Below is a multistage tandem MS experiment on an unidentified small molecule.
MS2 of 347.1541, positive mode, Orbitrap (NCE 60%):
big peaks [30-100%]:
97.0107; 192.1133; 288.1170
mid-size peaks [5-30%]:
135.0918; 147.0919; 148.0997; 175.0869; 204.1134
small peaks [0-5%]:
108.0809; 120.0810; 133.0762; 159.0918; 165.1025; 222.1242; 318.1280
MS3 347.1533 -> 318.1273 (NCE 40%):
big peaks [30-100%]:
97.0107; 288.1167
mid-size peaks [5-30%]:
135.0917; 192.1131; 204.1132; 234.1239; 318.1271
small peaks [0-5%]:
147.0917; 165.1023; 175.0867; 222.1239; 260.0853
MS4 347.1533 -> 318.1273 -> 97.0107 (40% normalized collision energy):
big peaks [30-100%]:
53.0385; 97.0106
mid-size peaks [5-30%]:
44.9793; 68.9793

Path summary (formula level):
C17H23N4O2S+ -(CH3N)-> C16H20N3O2S+ -(C11H15N3O2)-> C5H5S+
- Ion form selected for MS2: [M+H]+
- Best-fit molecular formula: C17H22N4O2S
- Annotation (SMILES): O=C(CN1CCc2[nH]cnc2C12CCOCC2)NCc1cccs1
